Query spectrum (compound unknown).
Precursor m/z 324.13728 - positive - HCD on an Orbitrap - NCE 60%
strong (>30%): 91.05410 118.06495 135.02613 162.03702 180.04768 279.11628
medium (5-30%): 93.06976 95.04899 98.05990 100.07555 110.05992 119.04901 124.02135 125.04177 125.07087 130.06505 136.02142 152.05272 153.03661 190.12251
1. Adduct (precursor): [M+H]+
2. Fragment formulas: 279.11628 C14H19N2O2S+; 180.04768 C9H10NOS+; 162.03702 C9H8NS+; 152.05272 C8H10NS+; 136.02142 C7H6NS+; 135.02613 C8H7S+; 110.05992 C6H8NO+; 98.05990 C5H8NO+
3. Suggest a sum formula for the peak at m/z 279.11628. C14H19N2O2S+
4. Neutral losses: CH3NO (formamide (or NH3 + CO)) to 279.11628
5. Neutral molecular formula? C15H21N3O3S
6. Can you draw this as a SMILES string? NC(=O)C1(O)CCN(C(=O)c2scnc2C2CCCC2)CC1
